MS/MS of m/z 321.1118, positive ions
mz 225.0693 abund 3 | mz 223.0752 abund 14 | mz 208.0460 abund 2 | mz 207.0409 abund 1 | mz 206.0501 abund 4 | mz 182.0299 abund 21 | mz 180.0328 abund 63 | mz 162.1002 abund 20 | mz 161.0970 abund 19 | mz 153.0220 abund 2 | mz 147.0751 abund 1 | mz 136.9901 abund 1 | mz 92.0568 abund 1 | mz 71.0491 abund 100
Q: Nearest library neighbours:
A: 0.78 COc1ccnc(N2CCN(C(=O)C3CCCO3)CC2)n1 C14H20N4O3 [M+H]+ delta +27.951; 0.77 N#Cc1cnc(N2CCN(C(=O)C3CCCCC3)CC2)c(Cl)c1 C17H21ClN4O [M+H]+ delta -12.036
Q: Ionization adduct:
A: [M+H]+
Q: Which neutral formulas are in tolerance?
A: C10H14F2N6O4 (+0.2 ppm), C15H17ClN4O2 (+1.6 ppm), C18H21FS2 (-7.3 ppm), C12H17FN2O7 (+7.9 ppm); 69 CHNOPSFCl formulas within 10 ppm
Q: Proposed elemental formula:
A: C15H17ClN4O2
Q: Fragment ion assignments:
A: 180.0328 C8H7ClN3+, 71.0491 C4H7O+
Q: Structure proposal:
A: N#Cc1cnc(N2CCN(C(=O)C3CCCO3)CC2)c(Cl)c1
Q: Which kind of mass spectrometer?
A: Bruker timsTOF Pro 2
Q: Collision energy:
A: 40 eV
Q: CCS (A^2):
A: 176.0
